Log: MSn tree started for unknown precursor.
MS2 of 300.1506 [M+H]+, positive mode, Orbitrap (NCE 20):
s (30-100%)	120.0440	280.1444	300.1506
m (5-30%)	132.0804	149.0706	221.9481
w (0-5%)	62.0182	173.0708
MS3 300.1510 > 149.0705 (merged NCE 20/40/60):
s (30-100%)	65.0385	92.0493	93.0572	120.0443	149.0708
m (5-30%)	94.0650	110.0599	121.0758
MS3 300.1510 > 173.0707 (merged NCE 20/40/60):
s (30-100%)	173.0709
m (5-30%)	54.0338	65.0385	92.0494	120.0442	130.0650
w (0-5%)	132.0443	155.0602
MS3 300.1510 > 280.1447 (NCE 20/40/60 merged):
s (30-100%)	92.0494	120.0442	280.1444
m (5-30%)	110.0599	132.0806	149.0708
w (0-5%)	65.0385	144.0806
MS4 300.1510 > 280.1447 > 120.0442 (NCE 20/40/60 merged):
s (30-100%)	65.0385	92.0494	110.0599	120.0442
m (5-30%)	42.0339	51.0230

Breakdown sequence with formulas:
C17H19FN3O+ -(C9H10FN)-> C8H9N2O+
C17H19FN3O+ -(C7H10FN)-> C10H9N2O+
C17H19FN3O+ -(FH)-> C17H18N3O+ -(C10H12N2)-> C7H6NO+
formula	C17H18FN3O
smiles	C(=O)(c1ccc(C)nc1)N1CCC(F)(c2cccnc2)CC1
name	5-[4-fluoro-4-(pyridin-3-yl)piperidine-1-carbonyl]-2-methylpyridine
